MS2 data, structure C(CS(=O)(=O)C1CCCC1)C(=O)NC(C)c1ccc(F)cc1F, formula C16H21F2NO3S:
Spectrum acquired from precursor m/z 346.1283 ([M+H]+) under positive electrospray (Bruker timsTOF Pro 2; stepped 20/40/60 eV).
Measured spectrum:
74.9902	2	C2H3OS+
75.0232	4	C6H3+
101.0389	29	C8H5+
102.9851	11	C3H3O2S+
120.9957	23	C3H5O3S+
121.0452	25	C8H6F+
129.0448	2
141.0514	100	C8H7F2+
189.0586	19	C8H13O3S+
206.0848	17	C8H16NO3S+
CCS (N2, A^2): 181.7
